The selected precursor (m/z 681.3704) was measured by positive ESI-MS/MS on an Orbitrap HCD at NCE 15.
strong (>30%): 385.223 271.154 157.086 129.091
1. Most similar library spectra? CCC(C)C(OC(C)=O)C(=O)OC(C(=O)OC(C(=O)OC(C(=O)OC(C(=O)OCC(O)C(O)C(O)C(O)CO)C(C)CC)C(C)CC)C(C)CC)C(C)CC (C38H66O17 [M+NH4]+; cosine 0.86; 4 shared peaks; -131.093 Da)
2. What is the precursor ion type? [M+H]+
3. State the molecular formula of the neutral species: C32H56O15
4. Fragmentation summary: 385.223 C20H33O7+, 271.154 C14H23O5+, 157.086 C8H13O3+
5. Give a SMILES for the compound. CCC(C)C(OC(C)=O)C(=O)OC(C(=O)OC(C(=O)OC(C(=O)OCC(O)C(O)C(O)C(O)CO)C(C)CC)C(C)CC)C(C)CC
